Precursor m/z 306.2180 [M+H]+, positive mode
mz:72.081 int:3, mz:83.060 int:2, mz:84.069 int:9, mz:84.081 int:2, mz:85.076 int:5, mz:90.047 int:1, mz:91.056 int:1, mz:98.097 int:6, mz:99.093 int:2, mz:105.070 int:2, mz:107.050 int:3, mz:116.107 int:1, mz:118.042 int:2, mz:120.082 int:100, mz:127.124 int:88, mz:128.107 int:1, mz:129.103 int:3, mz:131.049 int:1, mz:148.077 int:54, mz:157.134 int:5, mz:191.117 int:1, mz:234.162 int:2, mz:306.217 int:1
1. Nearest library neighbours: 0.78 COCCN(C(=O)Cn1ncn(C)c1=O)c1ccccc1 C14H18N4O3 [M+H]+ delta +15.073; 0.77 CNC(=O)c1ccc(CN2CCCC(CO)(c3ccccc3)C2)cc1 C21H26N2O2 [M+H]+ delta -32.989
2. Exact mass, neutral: 305.2103
3. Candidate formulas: C17H27N3O2 (+1.3 ppm), C14H28FN3O3 (-2.4 ppm), C12H28ClN7 (+4.1 ppm), C15H32NO3P (-4.1 ppm); 9 CHNOPSFCl formulas within 10 ppm
4. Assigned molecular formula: C17H27N3O2
5. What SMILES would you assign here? CCC(CO)N1CCN(Cc2ccc(C(=O)NC)cc2)CC1
6. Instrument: Bruker timsTOF Pro 2
7. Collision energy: 40 eV
8. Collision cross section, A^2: 182.7
